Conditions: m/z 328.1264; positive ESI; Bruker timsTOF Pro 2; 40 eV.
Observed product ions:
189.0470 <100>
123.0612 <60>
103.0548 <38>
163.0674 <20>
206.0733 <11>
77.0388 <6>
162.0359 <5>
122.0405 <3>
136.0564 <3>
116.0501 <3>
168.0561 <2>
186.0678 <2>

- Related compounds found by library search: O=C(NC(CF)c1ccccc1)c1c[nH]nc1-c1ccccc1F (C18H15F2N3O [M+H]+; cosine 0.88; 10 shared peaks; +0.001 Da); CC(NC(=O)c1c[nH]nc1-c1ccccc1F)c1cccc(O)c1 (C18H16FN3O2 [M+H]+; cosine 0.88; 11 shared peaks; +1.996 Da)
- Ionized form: [M+H]+
- Neutral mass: 327.1183
- Formulas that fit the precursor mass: C18H15F2N3O (+2.5 ppm), C11H26N3O2PS2 (-3.9 ppm), C13H18FN5O2S (+7.9 ppm), C17H23ClFNS (-9.9 ppm); 51 CHNOPSFCl formulas within 10 ppm
- Molecular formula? C18H15F2N3O
- Formula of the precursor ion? C18H16F2N3O+
- Annotate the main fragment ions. 206.0733 C10H9FN3O+; 189.0470 C10H6FN2O+; 103.0548 C8H7+
- What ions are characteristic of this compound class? 77.0388 = phenyl
- Calc. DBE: 12
- Annotation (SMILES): c1ccc(C(C)NC(=O)c2c[nH]nc2-c2ccccc2F)cc1F
